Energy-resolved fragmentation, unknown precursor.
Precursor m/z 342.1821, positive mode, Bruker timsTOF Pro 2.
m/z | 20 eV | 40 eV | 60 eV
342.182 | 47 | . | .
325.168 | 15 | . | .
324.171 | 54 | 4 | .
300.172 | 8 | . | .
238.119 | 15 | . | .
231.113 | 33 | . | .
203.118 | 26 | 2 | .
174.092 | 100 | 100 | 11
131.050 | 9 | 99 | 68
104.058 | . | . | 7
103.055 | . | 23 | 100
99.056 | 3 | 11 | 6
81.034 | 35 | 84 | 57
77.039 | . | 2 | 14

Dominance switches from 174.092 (C11H12NO+) to 103.055 (C8H7+) across the collision energy range.
Ion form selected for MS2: [M+H]+
Fragment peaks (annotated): 324.171 C19H22N3O2+; 238.119 C11H16N3O3+; 231.113 C13H15N2O2+; 203.118 C12H15N2O+; 174.092 C11H12NO+; 131.050 C9H7O+; 103.055 C8H7+; 99.056 C4H7N2O+
Chemical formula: C19H23N3O3
Identify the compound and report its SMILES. CN(Cc1ccco1)C(=O)CN1CCNC(=O)CC1c1ccccc1
So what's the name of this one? N-[(furan-2-yl)methyl]-N-methyl-2-(5-oxo-7-phenyl-1,4-diazepan-1-yl)acetamide
